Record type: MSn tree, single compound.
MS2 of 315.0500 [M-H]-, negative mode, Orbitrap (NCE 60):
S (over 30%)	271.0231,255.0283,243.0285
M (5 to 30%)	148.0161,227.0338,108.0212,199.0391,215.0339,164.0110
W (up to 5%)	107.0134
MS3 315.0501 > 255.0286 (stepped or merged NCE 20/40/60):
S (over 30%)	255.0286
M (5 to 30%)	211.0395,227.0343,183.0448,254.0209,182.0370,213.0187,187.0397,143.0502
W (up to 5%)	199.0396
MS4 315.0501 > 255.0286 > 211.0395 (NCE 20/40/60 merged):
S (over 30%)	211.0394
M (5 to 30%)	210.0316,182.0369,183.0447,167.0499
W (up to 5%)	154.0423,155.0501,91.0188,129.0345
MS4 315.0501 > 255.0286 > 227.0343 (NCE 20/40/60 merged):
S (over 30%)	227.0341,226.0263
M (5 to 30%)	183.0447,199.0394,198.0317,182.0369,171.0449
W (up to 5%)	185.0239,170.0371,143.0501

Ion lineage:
C16H11O7- -(C2H4O2)-> C14H7O5- -(CO2)-> C13H7O3-
C16H11O7- -(C2H4O2)-> C14H7O5- -(CO)-> C13H7O4-
What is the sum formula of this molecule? C16H12O7. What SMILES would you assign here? COc1c(-c2ccc(O)c(O)c2)oc2cc(O)cc(O)c2c1=O. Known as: 3-O-Methylquercetin. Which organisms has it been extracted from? Cistus laurifolius, Vitex polygama and others.
